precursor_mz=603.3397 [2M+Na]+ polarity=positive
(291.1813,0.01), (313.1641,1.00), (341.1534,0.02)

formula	C15H22N4O2
precursor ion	C30H44N8NaO4+
instrument	Bruker timsTOF Pro 2
collision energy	40 eV
ccs	240.7
